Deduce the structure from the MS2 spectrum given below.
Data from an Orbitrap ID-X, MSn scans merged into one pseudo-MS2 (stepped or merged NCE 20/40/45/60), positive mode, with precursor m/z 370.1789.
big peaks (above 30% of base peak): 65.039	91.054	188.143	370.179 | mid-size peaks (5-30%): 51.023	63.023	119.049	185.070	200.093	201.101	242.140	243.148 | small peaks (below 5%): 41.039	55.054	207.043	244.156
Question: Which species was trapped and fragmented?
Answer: [M+H]+
Question: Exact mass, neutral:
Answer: 369.1720
Question: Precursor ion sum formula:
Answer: C20H25ClN5+
Question: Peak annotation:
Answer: 188.143 C13H18N+, 91.054 C7H7+, 65.039 C5H5+
Question: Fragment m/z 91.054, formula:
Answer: C7H7+
Question: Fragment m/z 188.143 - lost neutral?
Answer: C7H7ClN4
Question: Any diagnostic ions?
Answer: 91.054 = benzyl/tropylium
Question: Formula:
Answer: C20H24ClN5
Question: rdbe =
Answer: 11
Question: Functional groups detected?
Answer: tertiary amine; benzene ring; piperidine; pyrimidine; aryl chloride
Question: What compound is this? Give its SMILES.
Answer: CC1CCN(Cc2ccccc2)CC1N(C)c1nc(Cl)nc2[nH]ccc12
